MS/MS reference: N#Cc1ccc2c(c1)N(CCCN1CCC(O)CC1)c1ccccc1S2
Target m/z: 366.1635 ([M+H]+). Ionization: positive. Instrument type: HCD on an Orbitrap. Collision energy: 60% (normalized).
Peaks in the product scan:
44.0494 [34] = C2H6N+, 55.0541 [2] = C4H7+, 70.0649 [6] = C4H8N+, 96.0806 [4] = C6H10N+, 98.0963 [13] = C6H12N+, 100.0755 [3] = C5H10NO+, 114.0912 [100] = C6H12NO+, 124.1119 [3] = C8H14N+, 142.1227 [34] = C8H16NO+, 205.0764 [11] = C14H9N2+, 237.0489 [9] = C14H9N2S+
